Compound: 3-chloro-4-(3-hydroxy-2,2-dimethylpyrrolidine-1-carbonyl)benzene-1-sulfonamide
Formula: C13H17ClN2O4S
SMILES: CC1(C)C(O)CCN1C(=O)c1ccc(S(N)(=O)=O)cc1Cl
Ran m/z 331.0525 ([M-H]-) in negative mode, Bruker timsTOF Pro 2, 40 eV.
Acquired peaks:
77.9659, int 81 NO2S-; 90.0355, int 115 C6H4N-; 126.0113, int 113 C6H5ClN-; 153.9966, int 136 C6H4NO2S-; 175.0876, int 65; 189.9733, int 269 C6H5ClNO2S-; 198.0794, int 182; 223.0637, int 63; 231.1138, int 228; 251.0501, int 61 C11H11N2O3S-;
267.0899, int 158; 331.0531, int 999 C13H16ClN2O4S-
CCS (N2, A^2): 179.8
